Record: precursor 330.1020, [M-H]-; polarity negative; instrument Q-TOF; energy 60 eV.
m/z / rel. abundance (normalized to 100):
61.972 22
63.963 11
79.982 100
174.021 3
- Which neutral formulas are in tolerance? C14H21NO6S (+1.0 ppm), C8H20ClFN7O2P (+1.2 ppm), C11H20ClF2N3O4 (-5.3 ppm), C11H25NO6S2 (-9.2 ppm), C9H19F2N5O4S (-10.0 ppm); 59 CHNOPSFCl formulas within 10 ppm
- Chemical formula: C14H21NO6S
- Equivalents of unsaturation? 5
- Best-matching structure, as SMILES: Cc1cc(S(=O)(=O)NCC(C(=O)O)C2CCOCC2)c(C)o1
